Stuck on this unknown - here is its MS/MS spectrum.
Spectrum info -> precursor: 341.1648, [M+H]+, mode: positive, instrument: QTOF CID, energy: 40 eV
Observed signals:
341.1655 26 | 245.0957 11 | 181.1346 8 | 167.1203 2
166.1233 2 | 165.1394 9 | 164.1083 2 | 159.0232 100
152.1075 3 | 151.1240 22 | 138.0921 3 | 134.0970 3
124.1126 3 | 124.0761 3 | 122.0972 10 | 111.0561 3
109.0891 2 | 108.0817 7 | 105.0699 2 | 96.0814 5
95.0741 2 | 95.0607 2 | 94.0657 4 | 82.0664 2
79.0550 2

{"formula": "C15H24N4O3S", "name": "(3aR,6aS)-1-[(1,3-dimethyl-1H-pyrazol-4-yl)sulfonyl]-hexahydrospiro[furo[3,4-b]pyrrole-3,4'-piperidine]", "smiles": "Cc1nn(C)cc1S(=O)(=O)N1CC2(CCNCC2)C2COCC21"}
